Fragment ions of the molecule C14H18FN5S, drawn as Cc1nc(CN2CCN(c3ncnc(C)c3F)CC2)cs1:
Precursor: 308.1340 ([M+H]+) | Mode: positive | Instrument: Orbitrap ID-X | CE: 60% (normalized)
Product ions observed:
ProductMz | 112.0211 | 70.9946 | 154.0771 | 44.9792 | 127.0663 | 130.0318 | 180.0927
Int. | 100 | 85 | 25 | 9 | 6 | 5 | 3
ann | C5H6NS+ | - | C7H9FN3+ | - | - | - | C9H11FN3+
